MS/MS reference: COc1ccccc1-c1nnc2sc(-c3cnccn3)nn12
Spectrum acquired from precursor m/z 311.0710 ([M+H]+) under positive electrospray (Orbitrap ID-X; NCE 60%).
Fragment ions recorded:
123.001   100
134.060   73
107.049   50 "C7H7O+"
71.990   49
97.039   46
119.036   41
296.047   36 "C13H8N6OS+"
52.018   23
